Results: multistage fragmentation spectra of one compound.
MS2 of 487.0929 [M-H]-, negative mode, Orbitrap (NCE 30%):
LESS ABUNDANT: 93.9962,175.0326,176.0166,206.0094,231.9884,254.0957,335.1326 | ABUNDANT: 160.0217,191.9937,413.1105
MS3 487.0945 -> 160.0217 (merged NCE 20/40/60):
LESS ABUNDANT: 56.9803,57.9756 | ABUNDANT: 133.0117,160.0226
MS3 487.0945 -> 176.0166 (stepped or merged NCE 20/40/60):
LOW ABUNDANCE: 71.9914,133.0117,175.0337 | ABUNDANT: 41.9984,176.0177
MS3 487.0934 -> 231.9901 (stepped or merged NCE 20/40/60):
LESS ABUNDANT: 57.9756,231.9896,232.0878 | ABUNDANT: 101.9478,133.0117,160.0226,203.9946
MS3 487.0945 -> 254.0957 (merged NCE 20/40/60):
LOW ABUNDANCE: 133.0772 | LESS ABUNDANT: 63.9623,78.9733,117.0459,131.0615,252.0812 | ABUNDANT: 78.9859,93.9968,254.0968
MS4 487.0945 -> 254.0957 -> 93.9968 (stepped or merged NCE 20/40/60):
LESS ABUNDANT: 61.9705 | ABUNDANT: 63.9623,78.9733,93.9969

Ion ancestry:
C22H23N4O3S3- -(C11H17N3O2S)-> C11H6NOS2-
C22H23N4O3S3- -(C11H7NOS2)-> C11H16N3O2S- -(C10H12N2)-> CH4NO2S-
1. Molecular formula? C22H24N4O3S3
2. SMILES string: CS(=O)(=O)N1CCN(c2ccccc2NC(=O)CSc2nc(-c3ccccc3)cs2)CC1
3. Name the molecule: N-{2-[4-(methylsulfonyl)-1-piperazinyl]phenyl}-2-[(4-phenyl-1,3-thiazol-2-yl)sulfanyl]acetamide
